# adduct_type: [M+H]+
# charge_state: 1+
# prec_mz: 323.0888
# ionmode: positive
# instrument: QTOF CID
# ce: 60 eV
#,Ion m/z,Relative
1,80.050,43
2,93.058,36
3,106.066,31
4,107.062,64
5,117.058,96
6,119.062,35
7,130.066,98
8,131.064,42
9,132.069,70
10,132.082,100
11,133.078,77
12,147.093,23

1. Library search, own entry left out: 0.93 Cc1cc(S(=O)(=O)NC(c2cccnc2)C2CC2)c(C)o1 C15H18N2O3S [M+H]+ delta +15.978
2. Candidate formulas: C13H12F2N6S (+0.9 ppm), C15H18N2O2S2 (+1.7 ppm), C12H20Cl2N4S (+9.2 ppm); 82 CHNOPSFCl formulas within 10 ppm
3. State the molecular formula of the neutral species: C15H18N2O2S2
4. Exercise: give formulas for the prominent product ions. 132.082 C9H10N+; 132.069 C8H8N2+; 130.066 C9H8N+; 117.058 C8H7N+; 107.062 C6H7N2+
5. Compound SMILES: Cc1cc(S(=O)(=O)NC(c2cccnc2)C2CC2)c(C)s1
6. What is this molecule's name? N-[cyclopropyl(pyridin-3-yl)methyl]-2,5-dimethylthiophene-3-sulfonamide
